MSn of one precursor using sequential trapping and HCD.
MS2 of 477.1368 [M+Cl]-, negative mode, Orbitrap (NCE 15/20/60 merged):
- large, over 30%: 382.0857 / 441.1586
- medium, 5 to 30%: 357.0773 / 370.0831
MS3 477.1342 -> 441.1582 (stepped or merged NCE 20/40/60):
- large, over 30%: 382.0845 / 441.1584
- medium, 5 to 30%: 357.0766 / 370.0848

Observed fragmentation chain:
C25H23Cl2N6- -(ClH)-> C25H22ClN6-
Formula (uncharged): C25H23ClN6. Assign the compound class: Benzimidazoles / Phenylbenzimidazoles. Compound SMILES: c1(-c2nc3ccc(-c4nc5ccc(N6CCN(C)CC6)cc5[nH]4)cc3[nH]2)ccc(Cl)cc1.
